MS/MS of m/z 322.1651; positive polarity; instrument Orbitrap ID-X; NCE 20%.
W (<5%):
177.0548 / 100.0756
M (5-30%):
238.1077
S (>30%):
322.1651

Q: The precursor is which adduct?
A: [M+H]+
Q: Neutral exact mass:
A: 321.1576
Q: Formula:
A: C17H23NO5
Q: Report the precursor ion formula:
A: C17H24NO5+
Q: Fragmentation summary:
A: 238.1077 C12H16NO4+
Q: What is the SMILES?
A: C12(CCC1)COCCN2CC(O)COc1ccc(C(=O)O)cc1
